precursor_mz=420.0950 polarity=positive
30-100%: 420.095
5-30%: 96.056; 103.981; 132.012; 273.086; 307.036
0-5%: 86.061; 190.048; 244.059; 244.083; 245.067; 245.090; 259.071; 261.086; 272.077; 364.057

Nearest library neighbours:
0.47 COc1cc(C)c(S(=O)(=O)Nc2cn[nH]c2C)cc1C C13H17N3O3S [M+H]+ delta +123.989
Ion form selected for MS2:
[M+H]+
Formula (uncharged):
C15H16F3N5O4S
Deduce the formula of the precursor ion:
C15H17F3N5O4S+
What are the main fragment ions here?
307.036 C11H10F3N2O3S+; 103.981 C2H2NO2S+
Can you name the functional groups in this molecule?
lactam; sulfonamide; benzene ring; trifluoromethyl
2D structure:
CCn1nncc1S(=O)(=O)NC1CCN(c2cccc(OC(F)(F)F)c2)C1=O
MS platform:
Bruker timsTOF Pro 2
Energy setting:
20 eV
CCS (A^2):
260.5
